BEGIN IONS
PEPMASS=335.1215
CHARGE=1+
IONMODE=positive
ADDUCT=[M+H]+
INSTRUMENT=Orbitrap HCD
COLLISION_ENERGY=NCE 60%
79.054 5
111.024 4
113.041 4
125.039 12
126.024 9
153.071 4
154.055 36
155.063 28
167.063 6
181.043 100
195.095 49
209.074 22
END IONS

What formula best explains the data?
C17H19FN2O2S
Compound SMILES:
CCC(Oc1ccc(F)cc1)C(=O)Nc1nc2c(s1)CCCC2
